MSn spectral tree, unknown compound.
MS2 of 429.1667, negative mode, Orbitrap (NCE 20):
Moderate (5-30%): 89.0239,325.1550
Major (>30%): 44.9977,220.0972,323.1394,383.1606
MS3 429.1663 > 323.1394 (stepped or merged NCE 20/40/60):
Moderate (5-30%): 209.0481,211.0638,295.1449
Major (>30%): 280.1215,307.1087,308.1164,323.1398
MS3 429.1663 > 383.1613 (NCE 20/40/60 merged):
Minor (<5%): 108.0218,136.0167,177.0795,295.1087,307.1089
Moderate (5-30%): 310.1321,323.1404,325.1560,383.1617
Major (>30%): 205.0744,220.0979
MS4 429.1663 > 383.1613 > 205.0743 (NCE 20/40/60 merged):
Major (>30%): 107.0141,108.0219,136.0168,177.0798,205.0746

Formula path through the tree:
C22H25N2O7- -(C3H6O4)-> C19H19N2O3-
C22H25N2O7- -(CH2O2)-> C21H23N2O5- -(C10H12NO2)-> C11H11NO3-
ADDUCT: [M+HCOO]-
FORMULA: C21H24N2O5
SMILES: COc1ccc(NC(=O)COc2ccc(C(=O)N3CCCC3)cc2OC)cc1
